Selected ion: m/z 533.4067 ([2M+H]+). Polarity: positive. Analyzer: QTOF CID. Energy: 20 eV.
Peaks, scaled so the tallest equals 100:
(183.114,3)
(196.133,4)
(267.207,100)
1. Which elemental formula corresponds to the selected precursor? C30H53N4O4+
2. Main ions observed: 267.207 C15H27N2O2+, 196.133 C11H18NO2+, 183.114 C9H15N2O2+
3. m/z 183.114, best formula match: C9H15N2O2+
4. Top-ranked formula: C15H26N2O2
5. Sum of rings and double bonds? 4
6. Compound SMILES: CC(C)N1CC(C(=O)N2CC(C)(C)C2(C)C)CC1=O
